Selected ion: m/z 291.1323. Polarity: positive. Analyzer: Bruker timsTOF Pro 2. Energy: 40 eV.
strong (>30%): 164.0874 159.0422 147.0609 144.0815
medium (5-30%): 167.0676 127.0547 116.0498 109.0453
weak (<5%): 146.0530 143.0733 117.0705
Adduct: [M+H]+
Neutral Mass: 290.1242
Candidate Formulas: C15H21ClF2O (+0.4 ppm), C10H18F4N2O3 (-1.1 ppm), C13H17F3N2O2 (+2.8 ppm), C11H22F3O3P (-2.9 ppm), C11H22N4OS2 (+5.2 ppm); 27 CHNOPSFCl formulas within 10 ppm
Formula: C13H17F3N2O2
Precursor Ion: C13H18F3N2O2+
Fragments: 164.0874 C10H11FN+; 159.0422 C8H6F3+; 147.0609 C10H8F+; 146.0530 C10H7F+; 109.0453 C7H6F+
Smiles: CC(Cc1ccccc1C(F)(F)F)NC(=O)NCCO
